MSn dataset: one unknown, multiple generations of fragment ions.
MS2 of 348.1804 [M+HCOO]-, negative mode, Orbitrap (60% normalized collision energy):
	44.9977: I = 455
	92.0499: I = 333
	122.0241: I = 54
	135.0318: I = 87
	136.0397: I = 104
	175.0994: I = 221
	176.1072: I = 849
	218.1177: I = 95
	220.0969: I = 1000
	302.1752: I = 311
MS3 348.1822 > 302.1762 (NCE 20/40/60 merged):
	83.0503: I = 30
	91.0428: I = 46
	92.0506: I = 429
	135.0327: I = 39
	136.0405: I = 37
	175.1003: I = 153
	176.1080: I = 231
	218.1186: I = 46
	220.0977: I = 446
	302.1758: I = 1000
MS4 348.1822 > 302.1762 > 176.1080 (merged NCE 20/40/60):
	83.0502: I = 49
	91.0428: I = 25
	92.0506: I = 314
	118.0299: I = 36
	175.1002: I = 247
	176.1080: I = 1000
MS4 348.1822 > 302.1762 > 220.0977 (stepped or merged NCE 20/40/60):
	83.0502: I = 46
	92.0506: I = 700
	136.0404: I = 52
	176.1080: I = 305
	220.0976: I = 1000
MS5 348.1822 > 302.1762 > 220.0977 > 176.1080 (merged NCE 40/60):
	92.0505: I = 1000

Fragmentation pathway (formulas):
C19H26NO5- -(CH2O2)-> C18H24NO3- -(C7H10O2)-> C11H14NO-
C19H26NO5- -(CH2O2)-> C18H24NO3- -(C6H10)-> C12H14NO3- -(CO2)-> C11H14NO-
Question: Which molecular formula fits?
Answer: C18H25NO3
Question: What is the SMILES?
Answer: CCCCC(=O)Nc1ccc(C(=O)OC2CCCCC2)cc1
Question: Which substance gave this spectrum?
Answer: cyclohexyl 4-(pentanoylamino)benzoate
